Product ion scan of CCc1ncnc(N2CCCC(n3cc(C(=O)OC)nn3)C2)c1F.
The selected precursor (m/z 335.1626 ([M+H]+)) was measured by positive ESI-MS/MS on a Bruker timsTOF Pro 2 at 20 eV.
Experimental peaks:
# s, > 30 %
208.125, 335.164
# m, 5–30 %
154.078, 180.094
# w, ≤ 5 %
307.158
Ion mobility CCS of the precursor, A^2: 171.9
